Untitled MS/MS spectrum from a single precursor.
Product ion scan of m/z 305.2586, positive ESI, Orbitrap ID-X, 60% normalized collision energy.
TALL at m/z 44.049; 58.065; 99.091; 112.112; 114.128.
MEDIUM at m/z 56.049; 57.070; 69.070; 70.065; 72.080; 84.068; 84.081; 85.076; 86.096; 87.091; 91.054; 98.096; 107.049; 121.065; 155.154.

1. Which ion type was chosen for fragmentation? [M+H]+
2. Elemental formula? C19H32N2O
3. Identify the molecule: 2-tert-butylphenyl 5-(1-piperazinyl)pentyl ether
4. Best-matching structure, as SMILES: CC(C)(C)c1ccccc1OCCCCCN1CCNCC1
